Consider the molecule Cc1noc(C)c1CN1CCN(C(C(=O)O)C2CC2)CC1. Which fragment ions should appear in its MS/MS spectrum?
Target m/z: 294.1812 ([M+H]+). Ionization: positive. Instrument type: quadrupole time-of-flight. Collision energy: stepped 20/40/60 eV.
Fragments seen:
68.050 52.9 (C4H6N+)
84.068 16.5 (C4H8N2+)
87.092 7.3 (C4H11N2+)
110.061 100.0 (C6H8NO+)
139.123 25.5 (C8H15N2+)
183.114 12.7 (C9H15N2O2+)
185.129 84.5 (C9H17N2O2+)
294.181 42.8 (C15H24N3O3+)
